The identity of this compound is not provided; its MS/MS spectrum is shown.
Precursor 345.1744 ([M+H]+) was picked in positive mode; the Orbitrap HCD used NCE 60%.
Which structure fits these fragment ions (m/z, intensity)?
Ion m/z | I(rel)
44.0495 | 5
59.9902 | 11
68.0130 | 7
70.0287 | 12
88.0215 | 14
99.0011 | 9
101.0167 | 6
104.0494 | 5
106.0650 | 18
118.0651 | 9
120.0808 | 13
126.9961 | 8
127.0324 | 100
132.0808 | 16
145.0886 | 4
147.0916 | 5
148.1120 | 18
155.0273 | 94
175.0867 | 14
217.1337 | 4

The [M+H]+ assignment implies a neutral mass of 345.1744 - 1.0073 = 344.1671 Da.
Exam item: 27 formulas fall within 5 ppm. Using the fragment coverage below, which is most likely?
C18H24N4OS +0.1 ppm, 100%
C15H25FN4O2S -3.2 ppm, 100%
C16H29N2O2PS -4.7 ppm, 100%
Rather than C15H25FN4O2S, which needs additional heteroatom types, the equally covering C18H24N4OS is selected (+0.1 ppm, RDBE 9).
Fragments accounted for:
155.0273 C6H7N2OS+, loss of C12H18N2
148.1120 C10H14N+, loss of C8H11N3OS
132.0808 C9H10N+, loss of C9H15N3OS
127.0324 C5H7N2S+, loss of C13H18N2O
106.0650 C7H8N+, loss of C11H17N3OS
Bond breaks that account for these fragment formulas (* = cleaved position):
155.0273 *C(=O)c1cnc(NCC)s1
148.1120 *C(CC)CN(*)c1ccccc1
132.0808 *CCN(C*)c1ccccc1
127.0324 *c1cnc(NCC)s1
Everything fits C1(CC)CN(c2ccccc2)CCN1C(=O)c1cnc(NCC)s1, a C18H24N4OS molecule.
Why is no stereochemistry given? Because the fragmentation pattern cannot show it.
